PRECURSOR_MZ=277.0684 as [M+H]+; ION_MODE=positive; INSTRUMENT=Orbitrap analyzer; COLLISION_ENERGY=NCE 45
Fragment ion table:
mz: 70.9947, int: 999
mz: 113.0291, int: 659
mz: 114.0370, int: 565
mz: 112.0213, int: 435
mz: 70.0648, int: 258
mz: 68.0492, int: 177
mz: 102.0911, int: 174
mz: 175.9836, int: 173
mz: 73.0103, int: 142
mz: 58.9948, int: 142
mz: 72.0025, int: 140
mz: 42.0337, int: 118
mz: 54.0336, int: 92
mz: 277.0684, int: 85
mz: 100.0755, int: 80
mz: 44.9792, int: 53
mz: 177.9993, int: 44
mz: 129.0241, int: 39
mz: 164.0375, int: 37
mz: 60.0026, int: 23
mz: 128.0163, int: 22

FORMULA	C10H16N2O3S2
SMILES	COC1CCN(S(=O)(=O)c2sc(C)nc2C)C1
